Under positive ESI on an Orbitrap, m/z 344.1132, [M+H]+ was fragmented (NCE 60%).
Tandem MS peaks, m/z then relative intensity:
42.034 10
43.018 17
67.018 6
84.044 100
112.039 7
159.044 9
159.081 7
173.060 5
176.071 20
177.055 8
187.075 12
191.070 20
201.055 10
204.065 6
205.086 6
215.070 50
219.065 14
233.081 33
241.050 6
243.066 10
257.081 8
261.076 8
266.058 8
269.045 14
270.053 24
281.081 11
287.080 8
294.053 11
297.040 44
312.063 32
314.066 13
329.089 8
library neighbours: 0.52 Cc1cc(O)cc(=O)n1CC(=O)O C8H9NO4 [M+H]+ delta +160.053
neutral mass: 343.1056
formula: C18H17NO6
fragments: 312.063 C17H12O6+, 297.040 C16H9O6+, 270.053 C15H10O5+, 233.081 C13H13O4+, 215.070 C13H11O3+, 191.070 C11H11O3+, 84.044 C4H6NO+, 43.018 C2H3O+
np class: Polyketides / Aromatic polyketides
smiles: CC(=O)c1c(O)c(C)c(O)c2c1OC1=CC(=O)C(=C(C)N)C(=O)C12C
name: Usenamine A
